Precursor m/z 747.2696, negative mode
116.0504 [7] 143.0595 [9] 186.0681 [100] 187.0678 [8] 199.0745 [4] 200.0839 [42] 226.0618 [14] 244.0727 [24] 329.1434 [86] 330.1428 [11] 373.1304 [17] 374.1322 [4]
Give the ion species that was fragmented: [2M-H]-. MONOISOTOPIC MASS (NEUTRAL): 374.1379. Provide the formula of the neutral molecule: C21H18N4O3. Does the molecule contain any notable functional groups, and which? carboxylic acid; amide; benzene ring; indole; pyrazole. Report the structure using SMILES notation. O=C(NC(Cc1c[nH]c2ccccc12)C(=O)O)c1ccc(-n2cccn2)cc1. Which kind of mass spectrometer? Bruker timsTOF Pro 2. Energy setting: 60 eV. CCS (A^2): 262.6.
